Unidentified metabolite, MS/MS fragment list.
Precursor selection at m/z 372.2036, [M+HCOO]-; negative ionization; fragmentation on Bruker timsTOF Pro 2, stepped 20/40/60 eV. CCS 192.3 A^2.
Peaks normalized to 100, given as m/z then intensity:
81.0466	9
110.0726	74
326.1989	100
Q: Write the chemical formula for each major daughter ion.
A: 326.1989 C18H24N5O-, 110.0726 C5H8N3-, 81.0466 C4H5N2-
Q: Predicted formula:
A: C18H25N5O
Q: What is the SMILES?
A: c1cccc(C2CN(C)CC2CNC(=O)NCc2cc(C)n[nH]2)c1
